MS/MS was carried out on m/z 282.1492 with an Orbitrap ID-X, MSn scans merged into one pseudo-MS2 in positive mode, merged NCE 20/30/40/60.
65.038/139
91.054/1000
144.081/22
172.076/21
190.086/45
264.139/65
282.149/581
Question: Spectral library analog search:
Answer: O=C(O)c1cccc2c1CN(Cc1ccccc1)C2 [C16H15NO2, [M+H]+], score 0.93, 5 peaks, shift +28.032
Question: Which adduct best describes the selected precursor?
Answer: [M+H]+
Question: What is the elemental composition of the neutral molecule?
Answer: C18H19NO2
Question: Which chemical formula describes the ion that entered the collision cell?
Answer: C18H20NO2+
Question: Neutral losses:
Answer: H2O (water) to 264.139; C7H8 (toluene) to 190.086
Question: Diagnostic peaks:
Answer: 91.054 = benzyl/tropylium
Question: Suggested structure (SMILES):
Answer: O=C(O)C1CN(Cc2ccccc2)CC1c1ccccc1
